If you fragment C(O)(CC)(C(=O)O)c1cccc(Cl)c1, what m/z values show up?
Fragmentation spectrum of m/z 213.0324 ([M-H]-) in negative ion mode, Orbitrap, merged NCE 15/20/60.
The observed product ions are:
133.0656 12
167.0266 10
169.0422 100
213.0321 15
